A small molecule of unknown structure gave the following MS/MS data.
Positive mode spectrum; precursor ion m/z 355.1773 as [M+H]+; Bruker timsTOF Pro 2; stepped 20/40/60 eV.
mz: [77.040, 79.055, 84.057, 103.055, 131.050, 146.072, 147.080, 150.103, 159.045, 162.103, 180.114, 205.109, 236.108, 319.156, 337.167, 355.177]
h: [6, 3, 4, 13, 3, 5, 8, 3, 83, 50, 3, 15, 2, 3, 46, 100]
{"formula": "C19H22N4O3", "groups": "amide, alcohol, benzene ring, furan", "smiles": "C(NC(=O)c1oc2ccccc2c1C)C1CC(c2nncn2C)CC1O"}
